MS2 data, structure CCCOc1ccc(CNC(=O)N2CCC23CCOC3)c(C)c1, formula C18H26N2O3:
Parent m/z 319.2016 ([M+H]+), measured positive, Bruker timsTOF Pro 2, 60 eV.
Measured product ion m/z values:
strong (>30%): 121.065 [C8H9O+]
medium (5-30%): 77.039 [C6H5+] 91.055 [C7H7+]
weak (<5%): 93.070 [C7H9+] 97.065 [C6H9O+] 103.055 [C8H7+]
CCS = 187.3
